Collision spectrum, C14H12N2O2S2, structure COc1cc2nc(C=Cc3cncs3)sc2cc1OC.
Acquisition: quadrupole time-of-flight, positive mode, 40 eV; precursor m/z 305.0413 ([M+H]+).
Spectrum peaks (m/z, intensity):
mz = 289.0105, h = 100, id = C13H9N2O2S2+;
mz = 261.9994, h = 50;
mz = 261.0145, h = 19, id = C12H9N2OS2+;
mz = 234.0043, h = 14;
mz = 230.0275, h = 13;
mz = 278.0305, h = 12;
mz = 260.0046, h = 12
